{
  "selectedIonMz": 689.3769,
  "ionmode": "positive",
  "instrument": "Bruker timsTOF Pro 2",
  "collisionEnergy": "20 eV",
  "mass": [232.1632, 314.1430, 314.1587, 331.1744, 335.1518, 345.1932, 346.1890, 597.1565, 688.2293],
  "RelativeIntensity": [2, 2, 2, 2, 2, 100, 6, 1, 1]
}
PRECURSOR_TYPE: [2M+H]+. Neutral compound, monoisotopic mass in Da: 344.1848. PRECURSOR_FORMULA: C36H49N8O6+. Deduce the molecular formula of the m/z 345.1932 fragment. C18H25N4O3+. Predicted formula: C18H24N4O3. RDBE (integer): 9. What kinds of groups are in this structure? amide; benzene ring; imidazole. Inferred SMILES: CNC(=O)CCN(C)C(=O)c1ccc2c(c1)[nH]c(=O)n2C1CCCC1. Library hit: 3-[1-(1-cyclopentyl-2-oxo-2,3-dihydro-1H-1,3-benzodiazol-5-yl)-N-methylformamido]-N-methylpropanamide.
